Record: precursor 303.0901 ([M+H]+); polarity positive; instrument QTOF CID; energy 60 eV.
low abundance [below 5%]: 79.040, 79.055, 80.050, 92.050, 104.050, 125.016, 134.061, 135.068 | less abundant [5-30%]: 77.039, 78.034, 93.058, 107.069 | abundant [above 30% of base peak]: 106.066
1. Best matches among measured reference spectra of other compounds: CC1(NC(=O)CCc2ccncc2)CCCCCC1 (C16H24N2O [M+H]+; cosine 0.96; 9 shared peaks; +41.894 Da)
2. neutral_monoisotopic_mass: 302.0822
3. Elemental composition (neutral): C16H15ClN2O2
4. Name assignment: N-(5-chloro-2,3-dihydro-1-benzofuran-7-yl)-3-(pyridin-4-yl)propanamide
5. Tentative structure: O=C(CCc1ccncc1)Nc1cc(Cl)cc2c1OCC2
